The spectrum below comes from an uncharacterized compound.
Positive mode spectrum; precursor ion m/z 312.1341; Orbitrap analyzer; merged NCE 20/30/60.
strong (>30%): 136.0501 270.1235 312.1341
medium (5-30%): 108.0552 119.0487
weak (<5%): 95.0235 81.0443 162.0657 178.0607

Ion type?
[M+H]+
Identify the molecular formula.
C17H17N3O3
Compound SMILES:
COc1ccc(C2CC(=O)c3cnc(NC(C)=O)nc3C2)cc1
